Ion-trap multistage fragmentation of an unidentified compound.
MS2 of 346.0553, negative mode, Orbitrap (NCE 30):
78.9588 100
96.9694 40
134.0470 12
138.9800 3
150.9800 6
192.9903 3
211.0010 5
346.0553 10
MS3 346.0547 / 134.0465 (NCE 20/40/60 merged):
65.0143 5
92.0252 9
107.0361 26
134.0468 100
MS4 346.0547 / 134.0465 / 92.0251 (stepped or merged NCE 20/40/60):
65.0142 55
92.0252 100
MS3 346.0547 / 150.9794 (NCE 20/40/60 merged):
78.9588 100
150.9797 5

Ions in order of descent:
C10H13N5O7P-, minus C7H9N5O2 gives C3H4O5P-
1. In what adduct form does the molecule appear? [M-H]-
2. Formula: C10H14N5O7P
3. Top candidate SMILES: Nc1ncnc2c1ncn2C1OC(COP(=O)(O)O)C(O)C1O
4. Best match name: 5'-adenylic acid
5. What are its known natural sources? Homo sapiens, Caenorhabditis elegans, Phaseolus vulgaris, Arabidopsis thaliana
